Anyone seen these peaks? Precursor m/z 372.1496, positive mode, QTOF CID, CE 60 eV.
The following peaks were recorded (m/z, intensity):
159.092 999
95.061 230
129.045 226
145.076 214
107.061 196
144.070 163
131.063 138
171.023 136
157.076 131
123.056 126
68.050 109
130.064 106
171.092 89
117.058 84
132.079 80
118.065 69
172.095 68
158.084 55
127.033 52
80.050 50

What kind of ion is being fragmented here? [M+H]+
Deduce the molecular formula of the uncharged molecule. C18H21N5O2S
Molecular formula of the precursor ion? C18H22N5O2S+
Substructures: aniline nitrogen, nitrile, sulfonamide, benzene ring, imidazole
Putative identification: 2-(4-{5H,6H,7H-pyrrolo[1,2-a]imidazole-3-sulfonyl}-1,4-diazepan-1-yl)benzonitrile
Deduced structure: n12c(S(=O)(=O)N3CCCN(c4ccccc4C#N)CC3)cnc1CCC2
